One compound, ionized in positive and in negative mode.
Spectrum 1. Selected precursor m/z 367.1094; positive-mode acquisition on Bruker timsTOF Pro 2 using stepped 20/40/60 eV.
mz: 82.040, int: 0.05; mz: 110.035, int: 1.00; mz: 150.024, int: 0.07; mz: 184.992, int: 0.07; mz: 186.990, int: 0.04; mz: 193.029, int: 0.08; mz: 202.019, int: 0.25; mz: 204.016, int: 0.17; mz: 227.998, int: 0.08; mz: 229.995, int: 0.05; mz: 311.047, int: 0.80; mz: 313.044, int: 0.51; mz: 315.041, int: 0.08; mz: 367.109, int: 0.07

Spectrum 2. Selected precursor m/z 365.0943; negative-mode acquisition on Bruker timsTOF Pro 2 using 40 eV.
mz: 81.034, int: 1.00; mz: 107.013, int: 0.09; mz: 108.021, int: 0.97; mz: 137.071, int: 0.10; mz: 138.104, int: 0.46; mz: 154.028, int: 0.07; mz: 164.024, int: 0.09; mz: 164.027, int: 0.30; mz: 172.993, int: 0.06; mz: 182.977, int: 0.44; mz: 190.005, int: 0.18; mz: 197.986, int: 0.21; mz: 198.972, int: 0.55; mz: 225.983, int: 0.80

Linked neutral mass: 366.1021 from 367.1094 as [M+H]+; 366.1016 from 365.0943 as [M-H]-
1. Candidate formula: C17H20Cl2N4O
2. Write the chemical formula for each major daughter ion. from the [M+H]+ precursor, 311.047 C13H13Cl2N4O+; 227.998 C10H8Cl2NO+; 202.019 C9H10Cl2N+; 150.024 C9H7Cl+; 110.035 C4H4N3O+
3. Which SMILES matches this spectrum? CC(C)(C)n1cc(NC(=O)N2CCc3c(Cl)cc(Cl)cc3C2)cn1
